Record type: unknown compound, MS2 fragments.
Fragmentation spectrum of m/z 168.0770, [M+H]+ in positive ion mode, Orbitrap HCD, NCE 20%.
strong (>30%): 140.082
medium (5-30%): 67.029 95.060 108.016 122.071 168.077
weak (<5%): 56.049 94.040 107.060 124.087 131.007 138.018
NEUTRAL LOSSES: CO (carbon monoxide) to 140.082, CH2O2 (formic acid (or H2O + CO)) to 122.071
FORMULA: C7H9N3O2
SMILES: CCNc1cncc(C(=O)O)n1
